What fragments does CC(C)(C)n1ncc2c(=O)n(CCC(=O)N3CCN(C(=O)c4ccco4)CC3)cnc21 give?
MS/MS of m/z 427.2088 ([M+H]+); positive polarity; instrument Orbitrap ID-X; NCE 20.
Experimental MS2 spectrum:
371.1464 (999, C17H19N6O4+), 191.0564 (485, C8H7N4O2+), 247.1192 (316, C12H15N4O2+), 235.1080 (119, C12H15N2O3+), 427.2091 (58, C21H27N6O4+)
